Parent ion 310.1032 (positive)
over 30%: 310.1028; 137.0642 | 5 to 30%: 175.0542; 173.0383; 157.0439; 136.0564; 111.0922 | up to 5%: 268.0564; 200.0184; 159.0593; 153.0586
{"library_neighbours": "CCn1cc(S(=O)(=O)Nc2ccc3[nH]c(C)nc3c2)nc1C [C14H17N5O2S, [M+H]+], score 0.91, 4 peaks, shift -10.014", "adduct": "[M+H]+", "candidate_formulas": "C19H13F2NO (-1.9 ppm), C14H16FN3O2S (+3.9 ppm), C11H20NO7P (-5.9 ppm), C12H20ClNO6 (-6.4 ppm); 50 CHNOPSFCl formulas within 10 ppm", "formula": "C14H16FN3O2S", "rdbe": "8", "smiles": "CC(C)n1cnc(S(=O)(=O)N2CCc3c(F)cccc32)c1", "instrument": "Bruker timsTOF Pro 2", "collision_energy": "20 eV"}
